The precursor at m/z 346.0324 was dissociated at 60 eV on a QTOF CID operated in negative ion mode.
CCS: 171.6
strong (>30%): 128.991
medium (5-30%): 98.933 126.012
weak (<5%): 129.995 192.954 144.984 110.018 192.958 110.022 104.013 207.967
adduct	[M-H]-
neutral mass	347.0394
precursor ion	C14H14ClFNO4S-
fragments	192.954 C6H3ClFO2S-; 128.991 C6H3ClF-
formula	C14H15ClFNO4S
rdbe	7
groups	carboxylic acid; sulfonamide; benzene ring; pyrrolidine; aryl fluoride; aryl chloride
smiles	O=C(O)C1C2CCCC2CN1S(=O)(=O)c1ccc(F)cc1Cl
